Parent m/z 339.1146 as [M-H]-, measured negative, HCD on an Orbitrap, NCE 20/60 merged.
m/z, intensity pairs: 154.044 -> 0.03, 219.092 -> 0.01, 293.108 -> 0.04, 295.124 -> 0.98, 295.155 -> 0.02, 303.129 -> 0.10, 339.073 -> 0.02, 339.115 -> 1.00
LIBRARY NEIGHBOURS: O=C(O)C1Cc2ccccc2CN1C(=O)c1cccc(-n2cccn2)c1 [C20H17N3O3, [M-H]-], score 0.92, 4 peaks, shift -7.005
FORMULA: C22H16N2O2
NEUTRAL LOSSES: CO2 (carbon dioxide) to 295.124, CH2O2 (formic acid (or H2O + CO)) to 293.108
SMILES: O=C(O)c1ccc(-c2nc(-c3ccccc3)c(-c3ccccc3)[nH]2)cc1
